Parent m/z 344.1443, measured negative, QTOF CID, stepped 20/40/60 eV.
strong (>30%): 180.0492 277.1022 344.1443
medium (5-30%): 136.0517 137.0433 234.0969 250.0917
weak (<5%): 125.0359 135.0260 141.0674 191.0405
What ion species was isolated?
[M-H]-
Formula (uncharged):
C18H23N3O2S
Note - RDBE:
9
Connectivity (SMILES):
Cc1ccsc1C1CC1C(=O)NC(c1nc(C2CC2)no1)C(C)C
